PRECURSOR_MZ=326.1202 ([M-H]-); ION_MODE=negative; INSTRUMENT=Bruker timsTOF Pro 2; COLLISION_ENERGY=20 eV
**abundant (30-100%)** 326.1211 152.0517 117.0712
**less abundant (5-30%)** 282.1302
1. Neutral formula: C19H18FNO3
2. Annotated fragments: 282.1302 C18H17FNO-; 152.0517 C8H7FNO-; 117.0712 C9H9-
3. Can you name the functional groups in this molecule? carboxylic acid; amide; benzene ring; pyrrolidine; aryl fluoride
4. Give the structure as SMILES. Cc1c(F)cccc1C(=O)N1CC(C(=O)O)C(c2ccccc2)C1
5. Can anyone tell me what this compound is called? rac-(3R,4R)-1-(3-fluoro-2-methylbenzoyl)-4-phenylpyrrolidine-3-carboxylic acid
